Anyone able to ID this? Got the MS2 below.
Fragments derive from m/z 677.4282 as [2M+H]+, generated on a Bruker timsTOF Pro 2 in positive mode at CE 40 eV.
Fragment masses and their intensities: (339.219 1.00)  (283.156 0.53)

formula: C20H26N4O
smiles: CC(C)(C)n1nc(C(=O)Nc2ccc3c(c2)CNCC3)cc1C1CC1
